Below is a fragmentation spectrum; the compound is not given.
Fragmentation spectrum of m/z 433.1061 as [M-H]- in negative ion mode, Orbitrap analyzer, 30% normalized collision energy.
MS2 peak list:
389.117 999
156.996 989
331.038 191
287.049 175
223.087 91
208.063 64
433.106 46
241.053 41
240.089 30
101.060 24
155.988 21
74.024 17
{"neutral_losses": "CO2 (carbon dioxide) to 389.117", "formula": "C20H22N2O7S", "smiles": "CC(C)(C)C(=O)Oc1ccc(S(=O)(=O)Nc2ccccc2C(=O)NCC(=O)O)cc1", "name": "Sivelestat"}
